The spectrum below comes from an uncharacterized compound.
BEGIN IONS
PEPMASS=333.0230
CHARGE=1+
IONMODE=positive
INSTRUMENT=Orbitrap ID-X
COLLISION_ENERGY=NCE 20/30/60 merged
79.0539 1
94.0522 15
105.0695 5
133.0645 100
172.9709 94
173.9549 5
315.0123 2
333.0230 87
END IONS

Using [M+H]+, the arithmetic 333.0230 - 1.0073 gives 332.0157 Da for M.
The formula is C15H13BrN2O2 (-1.0 ppm, RDBE 10).
What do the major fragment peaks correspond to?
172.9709 C5H6BrN2+, loss of C10H8O2
133.0645 C9H9O+, loss of C6H5BrN2O
105.0695 C8H9+, loss of C7H5BrN2O2
94.0522 C5H6N2+, loss of C10H8BrO2
Q: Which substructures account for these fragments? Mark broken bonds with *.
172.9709 *Nc1ccc(Br)cn1
133.0645 *Cc1ccc2c(c1)CCO2
94.0522 *Nc1ccc(*)cn1
Annotation: O=C(Cc1ccc2c(c1)CCO2)Nc1ccc(Br)cn1, C15H13BrN2O2
